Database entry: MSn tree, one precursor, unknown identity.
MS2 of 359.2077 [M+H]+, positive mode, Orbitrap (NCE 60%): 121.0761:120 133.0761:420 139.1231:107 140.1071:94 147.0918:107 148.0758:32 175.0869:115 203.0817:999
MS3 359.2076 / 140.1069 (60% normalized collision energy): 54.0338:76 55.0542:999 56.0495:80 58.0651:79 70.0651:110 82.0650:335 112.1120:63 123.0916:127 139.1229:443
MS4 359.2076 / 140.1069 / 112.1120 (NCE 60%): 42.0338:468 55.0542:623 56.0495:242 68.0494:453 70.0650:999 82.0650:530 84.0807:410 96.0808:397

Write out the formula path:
C19H27N4O3+, minus C11H13N3O2 gives C8H14NO+, minus CO gives C7H14N+
Molecular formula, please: C19H26N4O3. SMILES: O=C1CCCCN1C(C)CNC(=O)c1ccc2c(c1)NC(=O)CCN2C.
